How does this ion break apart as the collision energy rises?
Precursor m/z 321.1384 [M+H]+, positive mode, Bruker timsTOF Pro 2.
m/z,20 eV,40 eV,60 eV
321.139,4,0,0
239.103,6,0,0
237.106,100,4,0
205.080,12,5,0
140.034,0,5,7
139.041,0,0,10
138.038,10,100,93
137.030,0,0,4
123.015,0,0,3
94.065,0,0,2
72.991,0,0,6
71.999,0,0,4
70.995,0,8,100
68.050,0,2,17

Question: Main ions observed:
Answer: 237.106 C12H17N2OS+, 205.080 C11H13N2S+, 138.038 C7H8NS+, 68.050 C4H6N+
Question: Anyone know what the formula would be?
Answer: C15H20N4O2S
Question: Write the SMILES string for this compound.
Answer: COC1CC(c2nc(C)no2)N(Cc2csc(C3CC3)n2)C1
